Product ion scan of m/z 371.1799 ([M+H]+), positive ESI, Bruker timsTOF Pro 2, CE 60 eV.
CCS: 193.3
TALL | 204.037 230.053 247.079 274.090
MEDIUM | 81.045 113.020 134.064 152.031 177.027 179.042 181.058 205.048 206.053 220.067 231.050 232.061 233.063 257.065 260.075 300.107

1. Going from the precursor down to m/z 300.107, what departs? C4H9N
2. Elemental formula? C19H20F2N6
3. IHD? 12
4. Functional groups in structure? tertiary amine; aniline nitrogen; benzene ring; piperazine; pyrazole; pyrimidine; aryl fluoride
5. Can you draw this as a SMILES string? c12ncnc(N3CCN(CC(=C)C)CC3)c1cnn2-c1ccc(F)c(F)c1
